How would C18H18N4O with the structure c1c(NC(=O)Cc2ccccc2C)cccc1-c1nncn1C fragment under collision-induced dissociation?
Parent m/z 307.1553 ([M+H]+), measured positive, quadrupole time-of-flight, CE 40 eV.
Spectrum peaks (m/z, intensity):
175.098=100.0 <C9H11N4+>
307.156=60.5 <C18H19N4O+>
105.070=57.0 <C8H9+>
174.091=47.4
201.078=22.5 <C10H9N4O+>
176.083=10.6
147.079=8.2
148.087=6.7
134.071=5.7
160.076=4.3
161.082=4.1 <C8H9N4+>
92.050=3.5 <C6H6N+>
